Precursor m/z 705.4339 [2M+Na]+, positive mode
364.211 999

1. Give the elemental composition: C19H27N5O
2. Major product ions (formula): 364.211 C19H27N5NaO+
3. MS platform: Bruker timsTOF Pro 2
4. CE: 20 eV
5. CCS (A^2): 263.3
